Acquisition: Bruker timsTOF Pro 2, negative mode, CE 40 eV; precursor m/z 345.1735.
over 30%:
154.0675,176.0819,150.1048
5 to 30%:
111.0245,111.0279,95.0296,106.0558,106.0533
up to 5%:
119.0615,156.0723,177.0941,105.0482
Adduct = [M-H]-
Neutral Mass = 346.1805
Formula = C18H23FN4O2
Rdbe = 9
Smiles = COc1cccc(F)c1C(C)NC(=O)N1CCCCC1c1cn[nH]c1
Name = N-[1-(2-fluoro-6-methoxyphenyl)ethyl]-2-(1H-pyrazol-4-yl)piperidine-1-carboxamide
